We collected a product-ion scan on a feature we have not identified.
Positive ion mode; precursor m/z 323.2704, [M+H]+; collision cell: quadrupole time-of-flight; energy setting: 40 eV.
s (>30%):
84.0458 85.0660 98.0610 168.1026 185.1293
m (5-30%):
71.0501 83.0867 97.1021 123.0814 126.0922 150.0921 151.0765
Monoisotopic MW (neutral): 322.2620. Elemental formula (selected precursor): C19H35N2O2+. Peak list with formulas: 185.1293 C9H17N2O2+, 168.1026 C9H14NO2+, 150.0921 C9H12NO+, 123.0814 C8H11O+, 98.0610 C5H8NO+, 85.0660 C5H9O+, 84.0458 C4H6NO+, 83.0867 C6H11+. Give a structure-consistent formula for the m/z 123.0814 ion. C8H11O+. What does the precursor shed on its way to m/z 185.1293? C10H18. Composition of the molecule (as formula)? C19H34N2O2. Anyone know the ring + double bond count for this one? 4. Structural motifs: lactam; secondary amine. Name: 5-[(4-cyclohexylbutan-2-yl)amino]-6-(oxolan-2-yl)piperidin-2-one. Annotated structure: CC(CCC1CCCCC1)NC1CCC(=O)NC1C1CCCO1.
